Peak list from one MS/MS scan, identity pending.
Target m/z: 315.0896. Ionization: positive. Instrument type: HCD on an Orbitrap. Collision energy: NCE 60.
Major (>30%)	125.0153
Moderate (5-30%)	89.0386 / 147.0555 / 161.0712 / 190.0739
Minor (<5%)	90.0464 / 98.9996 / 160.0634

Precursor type [M+H]+; M(neutral) = 315.0896 - 1.0073 = 314.0823 Da.
Accurate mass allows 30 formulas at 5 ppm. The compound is C17H15ClN2O2 (+0.4 ppm, 11 rings plus double bonds).
So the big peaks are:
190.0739 C10H10N2O2+, loss of C7H6Cl
161.0712 C9H9N2O+, loss of C8H7ClO
147.0555 C8H7N2O+, loss of C9H9ClO
125.0153 C7H6Cl+, loss of C10H10N2O2; chlorobenzyl
89.0386 C7H5+, loss of C10H11ClN2O2
These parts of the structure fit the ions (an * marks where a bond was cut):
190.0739 *Oc1ccc2cc(OC)cc(N)c2n1
125.0153 *Cc1cccc(Cl)c1
89.0386 *Cc1cccc(*)c1
What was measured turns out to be COc1cc(N)c2nc(OCc3cccc(Cl)c3)ccc2c1, i.e. C17H15ClN2O2.
